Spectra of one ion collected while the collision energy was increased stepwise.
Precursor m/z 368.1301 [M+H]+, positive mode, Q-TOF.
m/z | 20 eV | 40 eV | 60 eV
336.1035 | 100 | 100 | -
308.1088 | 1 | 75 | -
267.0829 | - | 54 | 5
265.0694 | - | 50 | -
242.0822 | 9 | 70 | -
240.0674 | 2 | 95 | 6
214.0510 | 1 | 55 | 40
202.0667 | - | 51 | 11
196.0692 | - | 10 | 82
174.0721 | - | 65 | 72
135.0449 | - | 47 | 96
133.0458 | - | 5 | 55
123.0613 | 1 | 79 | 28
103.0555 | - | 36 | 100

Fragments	336.1035 C20H15FNO3+; 308.1088 C19H15FNO2+; 267.0829 C17H12FO2+; 265.0694 C17H10FO2+; 133.0458 C9H6F+
Formula	C21H18FNO4
Smiles	COCCN1C(=O)c2oc3ccc(C)cc3c(=O)c2C1c1ccc(F)cc1
